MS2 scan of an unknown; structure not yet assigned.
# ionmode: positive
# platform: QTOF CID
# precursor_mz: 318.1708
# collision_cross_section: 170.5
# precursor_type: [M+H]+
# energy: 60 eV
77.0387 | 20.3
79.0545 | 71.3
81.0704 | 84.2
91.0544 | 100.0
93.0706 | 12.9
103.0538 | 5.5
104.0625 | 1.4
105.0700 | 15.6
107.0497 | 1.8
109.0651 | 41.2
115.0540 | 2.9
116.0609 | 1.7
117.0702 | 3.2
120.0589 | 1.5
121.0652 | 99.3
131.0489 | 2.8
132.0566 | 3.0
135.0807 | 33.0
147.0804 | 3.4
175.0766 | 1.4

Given [M+H]+, one obtains M = 318.1708 - 1.0073 = 317.1635 Da.
Neutral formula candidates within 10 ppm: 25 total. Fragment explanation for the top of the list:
C18H23NO4 +2.6 ppm, 99%
C16H20FN5O -5.2 ppm, 99%
C11H20FN7O3 +7.4 ppm, 99%
Candidate C18H23NO4 preferred (+2.6 ppm, RDBE 8); candidates such as C16H20FN5O achieve the same coverage only with more heteroatom kinds.
Product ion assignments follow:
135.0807 C9H11O+, loss of C9H13NO3
121.0652 C8H9O+, loss of C10H15NO3
109.0651 C7H9O+, loss of C11H15NO3
91.0544 C7H7+, loss of C11H17NO4; benzyl/tropylium
81.0704 C6H9+, loss of C12H15NO4
79.0545 C6H7+, loss of C12H17NO4
77.0387 C6H5+, loss of C12H19NO4; phenyl
Correct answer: COc1ccccc1CC(CNC(=O)C1C2CCCC21)C(=O)O with formula C18H23NO4
